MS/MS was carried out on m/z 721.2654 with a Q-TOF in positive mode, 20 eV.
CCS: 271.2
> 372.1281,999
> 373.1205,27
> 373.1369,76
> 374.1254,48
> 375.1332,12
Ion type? [2M+Na]+. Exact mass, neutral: 349.1373. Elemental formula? C16H20FN5OS.
